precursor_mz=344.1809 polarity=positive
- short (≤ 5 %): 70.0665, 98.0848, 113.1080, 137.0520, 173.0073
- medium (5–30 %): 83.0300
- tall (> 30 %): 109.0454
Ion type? [M+H]+. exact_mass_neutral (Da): 343.1730. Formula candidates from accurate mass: C16H26FN3O2S (+1.9 ppm), C14H28F2NO4P (+3.6 ppm), C19H25N3OS (+5.2 ppm), C11H24F3N7S (-8.7 ppm); 42 CHNOPSFCl formulas within 10 ppm. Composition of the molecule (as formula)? C16H26FN3O2S. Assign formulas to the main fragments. 173.0073 C7H6FO2S+, 109.0454 C7H6F+, 98.0848 C5H10N2+. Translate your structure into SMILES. Cc1cc(F)cc(S(=O)(=O)NCC(C)CN2CCN(C)CC2)c1. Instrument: Bruker timsTOF Pro 2. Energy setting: 60 eV. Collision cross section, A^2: 179.9.
